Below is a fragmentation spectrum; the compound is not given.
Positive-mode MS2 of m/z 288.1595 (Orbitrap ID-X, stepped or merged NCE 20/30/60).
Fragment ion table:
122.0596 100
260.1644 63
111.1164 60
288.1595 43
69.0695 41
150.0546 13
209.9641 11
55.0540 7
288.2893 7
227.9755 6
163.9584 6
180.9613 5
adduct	[M+H-H2O]+
neutral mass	305.1627
precursor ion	C17H22NO3+
fragments	260.1644 C16H22NO2+, 150.0546 C8H8NO2+, 122.0596 C7H8NO+, 111.1164 C8H15+, 69.0695 C5H9+
neutral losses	CO (carbon monoxide) to 260.1644
formula	C17H23NO4
rdbe	7
groups	carboxylic acid, amide, methoxy, benzene ring
smiles	COc1ccc(NC(=O)C2CCC(C)(C(=O)O)C2(C)C)cc1
